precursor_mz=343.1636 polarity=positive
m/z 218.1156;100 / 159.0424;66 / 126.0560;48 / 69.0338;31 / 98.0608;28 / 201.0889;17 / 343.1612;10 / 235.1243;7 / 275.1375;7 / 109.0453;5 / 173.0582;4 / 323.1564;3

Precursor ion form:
[M+H]+
Identify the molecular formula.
C17H21F3N2O2
Fragmentation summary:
218.1156 C11H15F3N+; 201.0889 C11H12F3+; 126.0560 C6H8NO2+; 98.0608 C5H8NO+; 69.0338 C4H5O+
Rings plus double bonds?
7
Substructures:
amide; benzene ring; trifluoromethyl
Give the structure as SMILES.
CC(C)(CNC(=O)CNC(=O)C1CC1)c1cccc(C(F)(F)F)c1
Compound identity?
2-(cyclopropylformamido)-N-{2-methyl-2-[3-(trifluoromethyl)phenyl]propyl}acetamide
MS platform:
Bruker timsTOF Pro 2
Which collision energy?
stepped 20/40/60 eV
Collision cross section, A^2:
174.7
